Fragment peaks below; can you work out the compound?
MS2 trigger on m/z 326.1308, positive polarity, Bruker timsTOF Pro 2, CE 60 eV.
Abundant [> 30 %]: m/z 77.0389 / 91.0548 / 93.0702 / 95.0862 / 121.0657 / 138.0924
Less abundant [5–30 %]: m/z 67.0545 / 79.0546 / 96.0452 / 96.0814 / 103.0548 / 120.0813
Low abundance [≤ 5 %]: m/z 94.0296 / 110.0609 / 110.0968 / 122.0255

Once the [M+H]+ adduct is accounted for, M = 326.1308 - 1.0073 = 325.1235 Da.
48 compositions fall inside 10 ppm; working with C15H17F2N3O3 (-0.8 ppm; RDBE 8).
Annotated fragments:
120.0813 C8H10N+, loss of C7H8F2N2O3
103.0548 C8H7+, loss of C7H11F2N3O3
96.0814 C6H10N+, loss of C9H8F2N2O3
95.0862 C7H11+, loss of C8H7F2N3O3
93.0702 C7H9+, loss of C8H9F2N3O3
91.0548 C7H7+, loss of C8H11F2N3O3
79.0546 C6H7+, loss of C9H11F2N3O3
77.0389 C6H5+, loss of C9H13F2N3O3
67.0545 C5H7+, loss of C10H11F2N3O3
The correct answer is rac-N-[(3aR,7aS)-2-oxo-octahydro-1H-indol-3a-yl]-6-(difluoromethoxy)pyridine-3-carboxamide, C15H17F2N3O3, SMILES O=C1CC2(NC(=O)c3ccc(OC(F)F)nc3)CCCCC2N1.
